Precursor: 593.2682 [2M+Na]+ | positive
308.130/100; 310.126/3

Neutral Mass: 285.1399
Formula: C14H23NO3S
Precursor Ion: C28H46N2NaO6S2+
Fragments: 308.130 C14H23NNaO3S+
Rdbe: 4
Instrument: Bruker timsTOF Pro 2
Collision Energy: 20 eV
Ccs: 244.0
